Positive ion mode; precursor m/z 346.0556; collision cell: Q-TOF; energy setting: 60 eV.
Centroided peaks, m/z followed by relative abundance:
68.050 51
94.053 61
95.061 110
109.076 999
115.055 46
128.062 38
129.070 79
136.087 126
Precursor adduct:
[M+H]+
Molecular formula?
C16H16BrN3O
What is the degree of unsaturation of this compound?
10
So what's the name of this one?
2-methyl-N-[(1r,3r)-3-(4-bromophenyl)cyclobutyl]pyrimidine-4-carboxamide
Candidate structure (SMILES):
Cc1nccc(C(=O)NC2CC(c3ccc(Br)cc3)C2)n1
